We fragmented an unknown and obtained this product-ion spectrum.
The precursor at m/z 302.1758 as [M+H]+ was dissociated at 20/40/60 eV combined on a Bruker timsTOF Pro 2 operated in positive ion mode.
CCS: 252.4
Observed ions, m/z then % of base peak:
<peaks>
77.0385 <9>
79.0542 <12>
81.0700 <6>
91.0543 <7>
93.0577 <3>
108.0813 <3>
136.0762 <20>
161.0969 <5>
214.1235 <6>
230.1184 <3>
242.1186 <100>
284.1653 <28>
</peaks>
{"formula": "C18H23NO3", "smiles": "CC(O)CCc1ccc(OCc2noc3c2CCCC3)cc1"}
